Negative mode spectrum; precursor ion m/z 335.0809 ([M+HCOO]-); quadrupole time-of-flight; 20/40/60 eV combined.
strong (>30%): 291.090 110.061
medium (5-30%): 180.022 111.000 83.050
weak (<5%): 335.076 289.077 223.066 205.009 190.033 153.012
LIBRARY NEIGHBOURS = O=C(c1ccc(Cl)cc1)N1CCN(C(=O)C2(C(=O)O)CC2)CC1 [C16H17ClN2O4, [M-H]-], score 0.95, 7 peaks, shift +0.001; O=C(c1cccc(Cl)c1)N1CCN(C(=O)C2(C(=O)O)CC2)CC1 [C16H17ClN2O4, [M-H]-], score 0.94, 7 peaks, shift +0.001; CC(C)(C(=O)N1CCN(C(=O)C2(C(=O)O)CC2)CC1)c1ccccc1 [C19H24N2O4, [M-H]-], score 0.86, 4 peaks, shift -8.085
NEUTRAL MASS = 290.0837
FORMULA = C13H14N4O2S
FRAGMENTS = 291.090 C13H15N4O2S-; 110.061 C6H8NO-; 83.050 C5H7O-
NEUTRAL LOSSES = CO2 (carbon dioxide) to 291.090
SMILES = O=C(O)C1CCCN(c2nnc(-c3ccccn3)s2)C1
